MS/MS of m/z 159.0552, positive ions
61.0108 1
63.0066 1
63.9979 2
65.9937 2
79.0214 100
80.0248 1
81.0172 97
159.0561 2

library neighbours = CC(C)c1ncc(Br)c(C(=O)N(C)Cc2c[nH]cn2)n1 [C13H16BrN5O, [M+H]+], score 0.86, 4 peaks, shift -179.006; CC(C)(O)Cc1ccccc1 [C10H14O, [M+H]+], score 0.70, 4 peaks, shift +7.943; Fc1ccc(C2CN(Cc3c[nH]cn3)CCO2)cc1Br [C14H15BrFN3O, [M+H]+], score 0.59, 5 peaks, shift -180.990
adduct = [M+H-H2O]+
candidate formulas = C9H8N2O2 (-0.5 ppm), C4H9ClN6 (+4.4 ppm)
formula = C9H8N2O2
precursor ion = C9H7N2O+
groups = carboxylic acid; benzene ring; pyrazole
smiles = Cc1ccc2[nH]nc(C(=O)O)c2c1
instrument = Orbitrap ID-X
collision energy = NCE 20%
